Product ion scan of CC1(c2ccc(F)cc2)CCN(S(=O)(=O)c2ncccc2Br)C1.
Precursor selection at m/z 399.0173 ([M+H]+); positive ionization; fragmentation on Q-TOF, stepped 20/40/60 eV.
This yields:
155.9445;100 [C5H3BrN+], 163.0921;97 [C11H12F+], 399.0181;89 [C16H17BrFN2O2S+]
248.9337;57, 135.0606;54 [C9H8F+], 109.0449;39 [C7H6F+]
184.9708;20, 236.9331;16 [C5H6BrN2O2S+]
Ion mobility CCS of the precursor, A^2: 171.3
